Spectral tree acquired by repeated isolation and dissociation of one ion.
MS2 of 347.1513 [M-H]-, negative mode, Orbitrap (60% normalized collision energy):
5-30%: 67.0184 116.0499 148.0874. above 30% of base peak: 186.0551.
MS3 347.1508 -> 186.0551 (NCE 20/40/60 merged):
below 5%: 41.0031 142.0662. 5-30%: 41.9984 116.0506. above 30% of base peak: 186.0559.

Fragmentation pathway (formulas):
C20H19N4O2- -(C9H11N3)-> C11H8NO2-
Q: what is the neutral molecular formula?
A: C20H20N4O2
Q: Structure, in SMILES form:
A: Cc1cc(N2CC3C(=O)N(c4ccccc4)C(=O)C3C2)nc(C2CC2)n1
